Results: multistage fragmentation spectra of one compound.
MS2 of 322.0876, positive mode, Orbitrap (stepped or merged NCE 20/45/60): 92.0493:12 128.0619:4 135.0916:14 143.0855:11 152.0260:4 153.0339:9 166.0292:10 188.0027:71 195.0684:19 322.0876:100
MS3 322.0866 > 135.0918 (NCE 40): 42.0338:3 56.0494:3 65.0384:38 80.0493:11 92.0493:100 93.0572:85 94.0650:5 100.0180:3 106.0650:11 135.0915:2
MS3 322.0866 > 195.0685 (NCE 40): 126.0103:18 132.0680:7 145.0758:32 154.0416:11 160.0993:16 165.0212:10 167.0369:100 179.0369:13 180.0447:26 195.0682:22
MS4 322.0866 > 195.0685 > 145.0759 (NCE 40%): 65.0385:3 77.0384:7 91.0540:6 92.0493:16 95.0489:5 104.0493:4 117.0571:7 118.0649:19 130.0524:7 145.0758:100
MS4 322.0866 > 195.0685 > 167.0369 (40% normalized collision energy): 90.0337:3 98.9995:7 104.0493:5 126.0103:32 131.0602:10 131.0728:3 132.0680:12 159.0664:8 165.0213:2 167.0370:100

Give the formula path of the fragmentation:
C16H18Cl2N3+ -(C8H7Cl2N)-> C8H11N2+
C16H18Cl2N3+ -(C6H6ClN)-> C10H12ClN2+ -(CH3Cl)-> C9H9N2+
C16H18Cl2N3+ -(C6H6ClN)-> C10H12ClN2+ -(C2H4)-> C8H8ClN2+
- Which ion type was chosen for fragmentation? [M+H]+
- MolecularFormula: C16H17Cl2N3
- Propose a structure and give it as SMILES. c1cnccc1CN1CCN(c2cccc(Cl)c2Cl)CC1
